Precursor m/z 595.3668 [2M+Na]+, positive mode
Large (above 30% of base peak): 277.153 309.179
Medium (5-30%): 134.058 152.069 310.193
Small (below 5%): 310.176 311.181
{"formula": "C14H26N2O4", "fragments": "309.179 C14H26N2NaO4+; 277.153 C13H22N2NaO3+; 134.058 C6H9NNaO+", "smiles": "CCC(CC)(CNC(=O)N1CCC(C)(C(=O)O)C1)OC", "name": "1-[(2-ethyl-2-methoxybutyl)carbamoyl]-3-methylpyrrolidine-3-carboxylic acid", "instrument": "Bruker timsTOF Pro 2", "collision_energy": "60 eV", "ccs": "226.5"}
